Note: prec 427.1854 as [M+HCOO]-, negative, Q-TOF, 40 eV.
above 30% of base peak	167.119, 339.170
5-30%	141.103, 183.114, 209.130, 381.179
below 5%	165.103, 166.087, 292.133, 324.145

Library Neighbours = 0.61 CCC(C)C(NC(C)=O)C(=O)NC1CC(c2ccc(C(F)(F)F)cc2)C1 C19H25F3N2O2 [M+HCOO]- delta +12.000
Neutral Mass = 382.1868
Candidate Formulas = C12H27ClF4N6O (+0.3 ppm), C20H25F3N2O2 (+1.0 ppm), C23H24F2N2O (+4.0 ppm), C16H32FN2O3PS (+4.4 ppm); 70 CHNOPSFCl formulas within 10 ppm
Formula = C20H25F3N2O2
Precursor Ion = C21H26F3N2O4-
Neutral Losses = CH2O2 (formic acid from the adduct) to 381.179
Rdbe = 8
Smiles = CC(=O)NC(CC1CCC1)C(=O)NC1CC(c2ccc(C(F)(F)F)cc2)C1
